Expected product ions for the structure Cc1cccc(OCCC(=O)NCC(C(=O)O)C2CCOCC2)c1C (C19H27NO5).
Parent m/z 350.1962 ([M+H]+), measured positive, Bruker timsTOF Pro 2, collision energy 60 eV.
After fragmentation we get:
30-100%:
105.0701 [C8H9+],95.0494 [C6H7O+],135.0810 [C9H11O+]
5-30%:
79.0543 [C6H7+],77.0388 [C6H5+],83.0492 [C5H7O+],91.0543 [C7H7+],67.0545 [C5H7+],103.0544 [C8H7+],107.0856 [C8H11+],97.0643 [C6H9O+],93.0699 [C7H9+],81.0700 [C6H9+],177.0911 [C11H13O2+]
0-5%:
123.0808 [C8H11O+],65.0390 [C5H5+],119.0856 [C9H11+]
Collision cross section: 188.8
